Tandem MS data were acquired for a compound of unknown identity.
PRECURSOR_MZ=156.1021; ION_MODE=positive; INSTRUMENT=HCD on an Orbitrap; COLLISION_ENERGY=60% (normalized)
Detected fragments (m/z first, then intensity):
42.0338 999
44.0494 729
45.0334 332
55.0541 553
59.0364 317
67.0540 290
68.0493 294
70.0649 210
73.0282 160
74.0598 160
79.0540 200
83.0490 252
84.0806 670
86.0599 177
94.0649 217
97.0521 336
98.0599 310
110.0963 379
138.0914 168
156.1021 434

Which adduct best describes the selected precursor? [M+H]+. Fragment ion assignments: 84.0806 C5H10N+, 44.0494 C2H6N+, 42.0338 C2H4N+. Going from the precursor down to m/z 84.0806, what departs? C3H4O2. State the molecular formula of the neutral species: C8H13NO2. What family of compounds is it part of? Organoheterocyclic compounds > Oxazinanes > Morpholines. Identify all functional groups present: alcohol, tertiary amine, piperidine, morpholine, pyrrolidine, epoxide. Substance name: Scopine. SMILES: CN1C2CC(O)CC1C1OC12.
